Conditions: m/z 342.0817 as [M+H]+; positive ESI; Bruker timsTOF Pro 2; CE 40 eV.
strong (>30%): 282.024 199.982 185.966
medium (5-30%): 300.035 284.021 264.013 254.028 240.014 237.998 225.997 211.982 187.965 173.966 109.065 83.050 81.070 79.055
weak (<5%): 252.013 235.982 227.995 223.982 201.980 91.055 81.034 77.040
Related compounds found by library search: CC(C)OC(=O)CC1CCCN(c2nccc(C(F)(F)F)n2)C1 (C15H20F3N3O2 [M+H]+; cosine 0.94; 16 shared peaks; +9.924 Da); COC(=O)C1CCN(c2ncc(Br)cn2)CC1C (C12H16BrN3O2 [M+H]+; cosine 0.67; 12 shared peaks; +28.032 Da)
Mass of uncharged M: 341.0739
Give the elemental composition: C14H20BrN3O2
Main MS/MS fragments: 282.024 C11H13BrN3O+; 199.982 C6H7BrN3+; 185.966 C5H5BrN3+
Predicted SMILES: N1(c2ncc(Br)cn2)CCCC(CC(=O)OC(C)C)C1
